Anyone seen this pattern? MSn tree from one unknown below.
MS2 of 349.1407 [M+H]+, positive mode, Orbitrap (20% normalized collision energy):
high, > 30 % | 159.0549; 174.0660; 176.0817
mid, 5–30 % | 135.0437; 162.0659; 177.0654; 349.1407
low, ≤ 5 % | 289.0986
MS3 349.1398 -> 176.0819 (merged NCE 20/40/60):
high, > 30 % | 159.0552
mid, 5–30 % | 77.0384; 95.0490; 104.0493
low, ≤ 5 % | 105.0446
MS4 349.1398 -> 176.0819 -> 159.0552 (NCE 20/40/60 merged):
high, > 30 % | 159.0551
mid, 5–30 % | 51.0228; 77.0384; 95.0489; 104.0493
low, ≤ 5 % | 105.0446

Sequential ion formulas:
C18H17N6O2+ -(C9H7N3O)-> C9H10N3O+ -(H3N)-> C9H7N2O+
Composition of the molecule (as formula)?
C18H16N6O2
Predicted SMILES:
Cn1nc(C(=O)N2CCc3nc4cc[nH]n4c(=O)c3C2)c2ccccc21
